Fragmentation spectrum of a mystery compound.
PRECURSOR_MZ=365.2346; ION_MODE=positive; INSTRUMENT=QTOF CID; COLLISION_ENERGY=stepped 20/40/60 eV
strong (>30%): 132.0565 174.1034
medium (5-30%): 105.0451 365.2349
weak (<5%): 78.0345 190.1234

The [M+H]+ assignment implies a neutral mass of 365.2346 - 1.0073 = 364.2273 Da.
Elemental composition C22H28N4O (+2.8 ppm, RDBE 11), picked from 28 formulas within 10 ppm.
Interpretation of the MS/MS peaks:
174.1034 C10H12N3+, loss of C12H17NO
132.0565 C7H6N3+, loss of C15H23NO
Fragmentation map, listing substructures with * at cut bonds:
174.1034 *Cc1cnc2c(cnn2C(C)C)c1
132.0565 *Cc1cnc2c(cnn2*)c1
Compound: c1ccccc1COC1CCN(Cc2cnc3c(cnn3C(C)C)c2)CC1; Formula: C22H28N4O
